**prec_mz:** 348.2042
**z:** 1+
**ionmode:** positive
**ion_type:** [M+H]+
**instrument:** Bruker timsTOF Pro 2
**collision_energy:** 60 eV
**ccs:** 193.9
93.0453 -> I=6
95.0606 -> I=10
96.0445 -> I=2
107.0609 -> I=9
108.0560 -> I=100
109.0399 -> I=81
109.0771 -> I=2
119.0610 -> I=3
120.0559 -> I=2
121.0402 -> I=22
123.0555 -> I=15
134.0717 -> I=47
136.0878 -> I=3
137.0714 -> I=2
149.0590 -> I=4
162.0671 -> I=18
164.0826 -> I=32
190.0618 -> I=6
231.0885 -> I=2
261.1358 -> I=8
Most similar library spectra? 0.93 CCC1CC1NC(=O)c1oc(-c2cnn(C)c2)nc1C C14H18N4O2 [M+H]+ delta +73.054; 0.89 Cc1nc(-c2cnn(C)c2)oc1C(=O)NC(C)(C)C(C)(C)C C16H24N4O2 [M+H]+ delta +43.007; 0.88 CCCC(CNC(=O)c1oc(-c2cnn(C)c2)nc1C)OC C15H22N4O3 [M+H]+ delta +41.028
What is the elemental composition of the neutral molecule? C17H25N5O3
What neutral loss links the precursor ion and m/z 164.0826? C9H16N2O2
Give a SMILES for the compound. CCN(C)C(=O)C(NC(=O)c1oc(-c2cnn(C)c2)nc1C)C(C)C
